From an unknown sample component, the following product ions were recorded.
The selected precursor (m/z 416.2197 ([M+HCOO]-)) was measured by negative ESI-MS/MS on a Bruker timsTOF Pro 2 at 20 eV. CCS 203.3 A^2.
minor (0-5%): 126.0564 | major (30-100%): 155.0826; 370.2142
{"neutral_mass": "371.2209", "precursor_ion": "C22H30N3O5-", "fragments": "370.2142 C21H28N3O3-; 155.0826 C7H11N2O2-", "formula": "C21H29N3O3", "groups": "lactam; urea; benzene ring; piperidine", "smiles": "O=C1COC2(CCN(C(=O)NCC3(Cc4ccccc4)CCCC3)CC2)N1"}
